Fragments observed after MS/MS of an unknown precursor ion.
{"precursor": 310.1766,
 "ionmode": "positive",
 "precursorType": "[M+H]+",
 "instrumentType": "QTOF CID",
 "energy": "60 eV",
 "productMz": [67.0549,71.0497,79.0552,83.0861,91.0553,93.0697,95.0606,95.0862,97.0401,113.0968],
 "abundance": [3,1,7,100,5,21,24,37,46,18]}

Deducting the [M+H]+ adduct from the precursor gives 310.1766 - 1.0073 = 309.1693 Da.
At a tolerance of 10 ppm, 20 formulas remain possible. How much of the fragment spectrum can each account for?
C15H23N3O4 +1.5 ppm, 100%
C13H25F2N3OS +2.2 ppm, 100%
C13H20FN7O -6.5 ppm, 100%
C13H22F3N3O2 +9.4 ppm, 100%
Candidate C15H23N3O4 preferred (+1.5 ppm, RDBE 6); candidates such as C13H20FN7O achieve the same coverage only with more heteroatom kinds.
Product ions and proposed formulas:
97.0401 C4H5N2O+, loss of C11H19NO3
95.0862 C7H11+, loss of C8H13N3O4
95.0606 C5H7N2+, loss of C10H17NO4
93.0697 C7H9+, loss of C8H15N3O4
83.0861 C6H11+, loss of C9H13N3O4
Assign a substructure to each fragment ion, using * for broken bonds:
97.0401 *Cc1nc(C)no1
83.0861 *CCC(*)C(C)C
Answer: C15H23N3O4, Cc1noc(COC2CN(C(=O)C3OCCC3C(C)C)C2)n1
